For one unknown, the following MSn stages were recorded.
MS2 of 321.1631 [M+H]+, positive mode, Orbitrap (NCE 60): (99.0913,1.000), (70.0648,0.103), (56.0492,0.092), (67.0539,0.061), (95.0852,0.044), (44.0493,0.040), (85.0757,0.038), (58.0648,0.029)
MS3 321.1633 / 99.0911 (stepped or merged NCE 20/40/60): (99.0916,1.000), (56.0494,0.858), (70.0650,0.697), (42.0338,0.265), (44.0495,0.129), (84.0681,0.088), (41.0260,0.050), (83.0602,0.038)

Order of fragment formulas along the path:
C17H25N2O2S+, minus C12H14O2S gives C5H11N2+
Q: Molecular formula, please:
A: C17H24N2O2S
Q: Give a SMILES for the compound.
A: C1C=CCC(CN2CCN(S(=O)(=O)c3ccccc3)CC2)C1
Q: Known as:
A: 1-(cyclohex-3-en-1-ylmethyl)-4-(phenylsulfonyl)piperazine
